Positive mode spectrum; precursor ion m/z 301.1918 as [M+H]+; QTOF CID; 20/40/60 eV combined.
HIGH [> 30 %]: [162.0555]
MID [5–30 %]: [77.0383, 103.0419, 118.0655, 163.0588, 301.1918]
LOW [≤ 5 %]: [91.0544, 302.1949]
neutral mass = 300.1838
candidate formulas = C10H26ClFN6O (+1.5 ppm), C18H24N2O2 (+2.5 ppm), C15H28ClF3 (+4.5 ppm), C15H28N2O2S (-8.7 ppm); 17 CHNOPSFCl formulas within 10 ppm
formula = C18H24N2O2
fragments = 162.0555 C9H8NO2+; 118.0655 C8H8N+; 103.0419 C7H5N+
diagnostic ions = 91.0544 = benzyl/tropylium; 77.0383 = phenyl
rdbe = 8
smiles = Cn1c(=O)oc2cc(CN3CCC4(CCCC4)CC3)ccc21
